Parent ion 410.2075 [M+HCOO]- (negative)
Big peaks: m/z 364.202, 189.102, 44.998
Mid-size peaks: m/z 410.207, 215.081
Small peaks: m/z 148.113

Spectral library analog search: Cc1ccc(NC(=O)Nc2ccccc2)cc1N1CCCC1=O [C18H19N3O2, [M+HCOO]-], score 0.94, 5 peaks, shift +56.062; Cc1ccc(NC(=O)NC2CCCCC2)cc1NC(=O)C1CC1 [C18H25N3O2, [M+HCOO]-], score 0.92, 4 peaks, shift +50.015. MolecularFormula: C22H27N3O2. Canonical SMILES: CC(C)(C)c1ccc(NC(=O)NCC2CC(=O)N(c3ccccc3)C2)cc1. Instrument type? Orbitrap ID-X. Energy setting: NCE 15%.
